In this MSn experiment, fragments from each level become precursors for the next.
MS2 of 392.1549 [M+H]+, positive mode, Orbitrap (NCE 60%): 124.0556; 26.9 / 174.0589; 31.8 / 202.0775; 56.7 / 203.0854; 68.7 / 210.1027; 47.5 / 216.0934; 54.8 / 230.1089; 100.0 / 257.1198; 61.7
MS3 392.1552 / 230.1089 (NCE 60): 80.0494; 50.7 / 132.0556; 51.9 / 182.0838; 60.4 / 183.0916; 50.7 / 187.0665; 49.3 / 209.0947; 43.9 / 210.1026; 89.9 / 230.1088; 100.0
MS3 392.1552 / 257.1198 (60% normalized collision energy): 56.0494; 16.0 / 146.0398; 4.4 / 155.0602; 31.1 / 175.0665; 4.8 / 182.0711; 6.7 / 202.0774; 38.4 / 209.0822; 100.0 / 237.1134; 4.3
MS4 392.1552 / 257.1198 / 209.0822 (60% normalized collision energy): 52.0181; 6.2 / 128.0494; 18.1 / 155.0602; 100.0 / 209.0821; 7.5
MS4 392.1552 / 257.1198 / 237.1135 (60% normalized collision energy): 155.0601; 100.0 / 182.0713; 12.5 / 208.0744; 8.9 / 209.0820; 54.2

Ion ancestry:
C18H23FN5O2S+, minus C5H10N2O2S gives C13H13FN3+
C18H23FN5O2S+, minus C4H9NO2S gives C14H14FN4+, minus C2H5F gives C12H9N4+
C18H23FN5O2S+, minus C4H9NO2S gives C14H14FN4+, minus FH gives C14H13N4+
Formula	C18H22FN5O2S
Smiles	O=S(=O)(N1CCCC1)N1CCN(c2ncnc(-c3ccccc3)c2F)CC1
